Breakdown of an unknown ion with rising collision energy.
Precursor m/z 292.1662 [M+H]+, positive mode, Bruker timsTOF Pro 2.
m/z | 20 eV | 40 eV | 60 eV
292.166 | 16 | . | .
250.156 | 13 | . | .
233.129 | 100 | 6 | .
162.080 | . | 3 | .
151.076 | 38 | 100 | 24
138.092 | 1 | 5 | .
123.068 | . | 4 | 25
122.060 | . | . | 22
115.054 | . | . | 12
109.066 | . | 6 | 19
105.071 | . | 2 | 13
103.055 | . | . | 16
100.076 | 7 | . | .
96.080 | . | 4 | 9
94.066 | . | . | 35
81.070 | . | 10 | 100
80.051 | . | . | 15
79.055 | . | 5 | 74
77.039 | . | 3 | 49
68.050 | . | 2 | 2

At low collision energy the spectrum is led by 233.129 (C13H17N2O2+); at high energy, 81.070 (C6H9+) takes over.
Fragments: 250.156 C13H20N3O2+; 233.129 C13H17N2O2+; 109.066 C7H9O+; 105.071 C8H9+; 103.055 C8H7+; 81.070 C6H9+; 80.051 C5H6N+; 79.055 C6H7+
Formula: C15H21N3O3
Smiles: CC(=O)NC(C)(C)c1noc(-c2cc(C(C)C)oc2C)n1
